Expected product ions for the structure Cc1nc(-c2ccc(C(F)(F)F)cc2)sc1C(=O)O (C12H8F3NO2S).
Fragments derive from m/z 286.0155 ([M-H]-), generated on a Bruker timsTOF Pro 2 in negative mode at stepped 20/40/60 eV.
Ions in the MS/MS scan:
above 30% of base peak: [242.024, 70.996]
below 5%: [175.045, 226.988]
CCS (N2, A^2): 252.9
